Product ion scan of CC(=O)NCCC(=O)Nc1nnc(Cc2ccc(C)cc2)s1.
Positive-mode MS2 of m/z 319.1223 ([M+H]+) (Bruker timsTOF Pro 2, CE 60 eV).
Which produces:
m=72.0446 i=18 "C3H6NO+";
m=75.0016 i=32;
m=77.0389 i=6 "C6H5+";
m=79.0540 i=8 "C6H7+";
m=103.0548 i=6 "C8H7+";
m=105.0704 i=100 "C8H9+";
m=114.0127 i=20 "C3H4N3S+";
m=206.0751 i=11 "C10H12N3S+"
